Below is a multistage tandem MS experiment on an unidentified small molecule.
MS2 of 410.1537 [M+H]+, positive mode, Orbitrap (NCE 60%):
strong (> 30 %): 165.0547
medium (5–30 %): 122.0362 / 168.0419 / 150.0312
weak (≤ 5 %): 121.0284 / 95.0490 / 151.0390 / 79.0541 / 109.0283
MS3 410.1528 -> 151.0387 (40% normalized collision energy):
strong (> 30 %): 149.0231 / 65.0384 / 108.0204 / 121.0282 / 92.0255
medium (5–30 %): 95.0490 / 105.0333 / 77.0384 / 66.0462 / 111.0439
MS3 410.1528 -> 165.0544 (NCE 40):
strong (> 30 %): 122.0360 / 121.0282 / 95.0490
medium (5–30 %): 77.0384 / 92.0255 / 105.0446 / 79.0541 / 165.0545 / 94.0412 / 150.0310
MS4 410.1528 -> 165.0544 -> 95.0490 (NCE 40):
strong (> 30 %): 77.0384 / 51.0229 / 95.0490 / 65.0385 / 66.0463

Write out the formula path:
C22H24N3O3S+ -(C14H17N3S)-> C8H7O3+
C22H24N3O3S+ -(C13H15N3S)-> C9H9O3+ -(C3H2O2)-> C6H7O+
1. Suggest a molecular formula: C22H23N3O3S
2. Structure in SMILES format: COc1cccc(C(=O)Nc2c3c(nn2-c2cc(C)cc(C)c2)CSC3)c1OC
